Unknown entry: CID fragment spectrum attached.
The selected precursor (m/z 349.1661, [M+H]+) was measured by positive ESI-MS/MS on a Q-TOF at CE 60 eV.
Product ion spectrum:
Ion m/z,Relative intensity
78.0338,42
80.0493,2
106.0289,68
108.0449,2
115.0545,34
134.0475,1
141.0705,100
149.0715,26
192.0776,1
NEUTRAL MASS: 348.1586
FORMULA: C20H20N4O2
SMILES: O=C(NCCNC(=O)c1cccnc1)NCc1ccc2ccccc2c1
